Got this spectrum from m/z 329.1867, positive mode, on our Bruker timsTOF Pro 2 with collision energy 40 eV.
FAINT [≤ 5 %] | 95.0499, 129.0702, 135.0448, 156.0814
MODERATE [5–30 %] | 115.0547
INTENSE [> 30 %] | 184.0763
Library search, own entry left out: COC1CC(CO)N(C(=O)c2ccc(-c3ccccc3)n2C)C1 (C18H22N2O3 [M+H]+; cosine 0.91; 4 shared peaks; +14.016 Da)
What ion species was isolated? [M+H]+
Which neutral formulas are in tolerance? C19H24N2O3 (+2.2 ppm), C16H31ClF2S (-2.7 ppm), C17H21FN6 (-5.3 ppm), C19H27ClF2 (+7.6 ppm), C12H29N2O6P (+9.4 ppm); 37 CHNOPSFCl formulas within 10 ppm
Elemental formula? C19H24N2O3
Deduce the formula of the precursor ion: C19H25N2O3+
Determine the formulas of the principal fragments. 184.0763 C12H10NO+; 95.0499 C6H7O+
Best-matching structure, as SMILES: Cn1c(C(=O)NCC(O)C2CCOCC2)ccc1-c1ccccc1
